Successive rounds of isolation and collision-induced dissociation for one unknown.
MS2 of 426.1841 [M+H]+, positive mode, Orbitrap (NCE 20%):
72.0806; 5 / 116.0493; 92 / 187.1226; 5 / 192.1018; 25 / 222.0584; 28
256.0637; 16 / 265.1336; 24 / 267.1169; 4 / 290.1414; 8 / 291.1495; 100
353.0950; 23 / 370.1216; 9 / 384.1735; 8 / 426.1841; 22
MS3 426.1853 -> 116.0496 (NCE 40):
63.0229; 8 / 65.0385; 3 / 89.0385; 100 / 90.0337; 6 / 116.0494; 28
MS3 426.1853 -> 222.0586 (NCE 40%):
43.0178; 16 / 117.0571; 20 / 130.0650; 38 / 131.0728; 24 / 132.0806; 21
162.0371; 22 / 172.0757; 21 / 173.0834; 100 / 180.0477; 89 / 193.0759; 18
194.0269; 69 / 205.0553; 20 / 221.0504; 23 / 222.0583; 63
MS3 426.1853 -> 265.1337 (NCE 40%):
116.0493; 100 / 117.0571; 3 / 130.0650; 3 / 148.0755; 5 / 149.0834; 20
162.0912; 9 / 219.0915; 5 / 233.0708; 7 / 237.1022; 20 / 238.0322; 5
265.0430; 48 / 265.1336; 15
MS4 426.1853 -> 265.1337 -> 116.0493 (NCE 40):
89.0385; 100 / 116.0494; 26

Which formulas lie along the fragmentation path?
C23H28N3O3S+ -(C15H22N2O3S)-> C8H6N+
C23H28N3O3S+ -(C12H16N2O)-> C11H12NO2S+
{"formula": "C23H27N3O3S", "smiles": "CC(=O)N1CCCc2ccc(S(=O)(=O)N(Cc3ccc(C#N)cc3)CC(C)C)cc21"}
